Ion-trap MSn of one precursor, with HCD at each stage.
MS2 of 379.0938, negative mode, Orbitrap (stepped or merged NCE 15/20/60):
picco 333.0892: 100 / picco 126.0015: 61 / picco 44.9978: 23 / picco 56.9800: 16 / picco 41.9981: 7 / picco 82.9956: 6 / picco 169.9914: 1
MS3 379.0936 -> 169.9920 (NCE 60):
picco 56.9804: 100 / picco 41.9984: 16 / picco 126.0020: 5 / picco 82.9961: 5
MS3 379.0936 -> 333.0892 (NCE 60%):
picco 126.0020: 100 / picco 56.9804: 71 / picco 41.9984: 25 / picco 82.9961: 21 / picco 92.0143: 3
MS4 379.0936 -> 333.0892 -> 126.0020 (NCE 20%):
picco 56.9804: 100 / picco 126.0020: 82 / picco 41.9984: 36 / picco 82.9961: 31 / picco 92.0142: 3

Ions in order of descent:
C15H18F3N2O4S- -(CH2O2)-> C14H16F3N2O2S- -(C9H12F3NO)-> C5H4NOS-
Adduct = [M+HCOO]-
Formula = C14H17F3N2O2S
Smiles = NC(=O)c1ccc(C(=O)NCC2CCC(C(F)(F)F)CC2)s1
